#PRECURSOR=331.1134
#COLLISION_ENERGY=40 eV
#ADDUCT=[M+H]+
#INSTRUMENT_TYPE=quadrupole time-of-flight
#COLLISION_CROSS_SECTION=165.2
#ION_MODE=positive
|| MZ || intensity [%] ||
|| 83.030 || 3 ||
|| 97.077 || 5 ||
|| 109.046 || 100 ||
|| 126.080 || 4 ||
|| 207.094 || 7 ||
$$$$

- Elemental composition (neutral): C14H19FN2O4S
- Elemental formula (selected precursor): C14H20FN2O4S+
- Which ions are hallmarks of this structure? 109.046 = fluorobenzyl
- What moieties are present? methoxy; sulfonamide; carbamate; benzene ring; aryl fluoride
- What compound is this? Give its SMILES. COC(=O)N1CCCN(S(=O)(=O)Cc2cccc(F)c2)CC1
